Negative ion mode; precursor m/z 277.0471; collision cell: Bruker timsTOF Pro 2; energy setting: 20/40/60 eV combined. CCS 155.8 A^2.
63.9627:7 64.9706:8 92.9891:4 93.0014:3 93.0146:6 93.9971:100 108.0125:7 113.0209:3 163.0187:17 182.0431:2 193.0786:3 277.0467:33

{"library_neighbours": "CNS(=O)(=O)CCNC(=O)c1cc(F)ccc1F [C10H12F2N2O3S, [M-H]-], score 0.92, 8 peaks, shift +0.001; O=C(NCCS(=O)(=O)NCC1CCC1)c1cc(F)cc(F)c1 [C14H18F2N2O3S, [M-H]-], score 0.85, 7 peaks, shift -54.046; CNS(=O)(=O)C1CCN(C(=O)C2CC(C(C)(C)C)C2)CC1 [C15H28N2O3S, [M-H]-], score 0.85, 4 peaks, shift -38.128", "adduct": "[M-H]-", "formula": "C10H12F2N2O3S", "fragments": "163.0187 C4H7N2O3S-, 108.0125 C2H6NO2S-, 93.9971 CH4NO2S-, 93.0146 C6H2F-, 93.0014 C2H5O2S-, 92.9891 CH3NO2S-, 64.9706 HO2S-, 63.9627 O2S-", "smiles": "c1(C(=O)NCCS(=O)(=O)NC)ccc(F)cc1F", "name": "2,4-difluoro-N-[2-(methylsulfamoyl)ethyl]benzamide"}
